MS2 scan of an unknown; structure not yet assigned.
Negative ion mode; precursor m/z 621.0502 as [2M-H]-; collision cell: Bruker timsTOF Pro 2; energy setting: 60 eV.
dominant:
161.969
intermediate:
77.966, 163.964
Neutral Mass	311.0286
Precursor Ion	C26H25N2O8S4-
Fragments	161.969 C4H4NO2S2-; 77.966 NO2S-
Formula	C13H13NO4S2
Rdbe	8
Groups	carboxylic acid; sulfonamide; benzene ring; thiophene
Smiles	O=C(O)C(CNS(=O)(=O)c1cccs1)c1ccccc1
